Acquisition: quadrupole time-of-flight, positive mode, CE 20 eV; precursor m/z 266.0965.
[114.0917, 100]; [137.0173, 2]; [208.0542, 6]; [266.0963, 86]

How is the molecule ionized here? [M+H]+. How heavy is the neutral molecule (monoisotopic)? 265.0885. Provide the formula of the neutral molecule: C12H15N3O2S. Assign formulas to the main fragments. 208.0542 C9H10N3OS+; 114.0917 C6H12NO+. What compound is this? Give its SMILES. CC1COCCN1CC(=O)Nc1sccc1C#N.
